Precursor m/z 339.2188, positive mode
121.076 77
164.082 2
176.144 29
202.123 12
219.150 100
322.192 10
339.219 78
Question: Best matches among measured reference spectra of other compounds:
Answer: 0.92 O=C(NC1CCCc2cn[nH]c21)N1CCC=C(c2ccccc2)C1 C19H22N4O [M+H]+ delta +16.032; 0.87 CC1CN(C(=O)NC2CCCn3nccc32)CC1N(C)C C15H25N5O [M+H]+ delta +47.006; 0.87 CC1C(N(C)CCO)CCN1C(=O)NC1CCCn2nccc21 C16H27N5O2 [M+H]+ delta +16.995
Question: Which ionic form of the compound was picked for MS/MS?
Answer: [M+H]+
Question: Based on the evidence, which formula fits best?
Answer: C20H26N4O
Question: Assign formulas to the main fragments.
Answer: 322.192 C20H24N3O+; 219.150 C13H19N2O+; 202.123 C13H16NO+; 176.144 C12H18N+; 121.076 C7H9N2+
Question: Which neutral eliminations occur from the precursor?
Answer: H3N (ammonia) to 322.192
Question: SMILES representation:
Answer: C1CCN(C(=O)NC2CCCc3cn[nH]c32)CC1(C)c1ccccc1
Question: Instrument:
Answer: Bruker timsTOF Pro 2
Question: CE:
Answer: 20 eV
Question: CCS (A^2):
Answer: 179.6
